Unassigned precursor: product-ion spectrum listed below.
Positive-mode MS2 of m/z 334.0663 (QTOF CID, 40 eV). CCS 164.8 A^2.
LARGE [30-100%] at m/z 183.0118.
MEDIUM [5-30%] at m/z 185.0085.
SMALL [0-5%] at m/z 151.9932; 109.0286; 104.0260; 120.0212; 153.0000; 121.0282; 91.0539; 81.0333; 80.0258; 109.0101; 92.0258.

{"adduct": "[M+H]+", "formula": "C15H12FN3O3S", "smiles": "CS(=O)(=O)c1ccccc1C(=O)Nc1nc2c(F)cccc2[nH]1"}
